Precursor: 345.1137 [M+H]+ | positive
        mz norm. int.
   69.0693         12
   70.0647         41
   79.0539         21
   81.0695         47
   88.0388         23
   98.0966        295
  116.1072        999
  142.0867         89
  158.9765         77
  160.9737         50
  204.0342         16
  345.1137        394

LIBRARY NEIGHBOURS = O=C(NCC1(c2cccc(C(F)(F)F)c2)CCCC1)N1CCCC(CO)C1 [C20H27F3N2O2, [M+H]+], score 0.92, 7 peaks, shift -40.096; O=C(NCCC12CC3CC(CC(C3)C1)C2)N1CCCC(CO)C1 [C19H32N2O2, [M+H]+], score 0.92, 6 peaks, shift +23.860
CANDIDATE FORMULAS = C11H18F6O5 (+1.7 ppm), C16H22Cl2N2O2 (+1.7 ppm), C10H17ClN10S (+5.0 ppm), C12H26ClN2O3PS (-7.6 ppm); 93 CHNOPSFCl formulas within 10 ppm
FORMULA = C16H22Cl2N2O2
FRAGMENTS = 158.9765 C7H5Cl2+, 142.0867 C7H12NO2+, 116.1072 C6H14NO+, 98.0966 C6H12N+, 81.0695 C6H9+
SMILES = C(=O)(NCCCc1ccc(Cl)cc1Cl)N1CCCC(CO)C1
INSTRUMENT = Bruker timsTOF Pro 2
COLLISION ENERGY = stepped 20/40/60 eV
CCS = 173.3
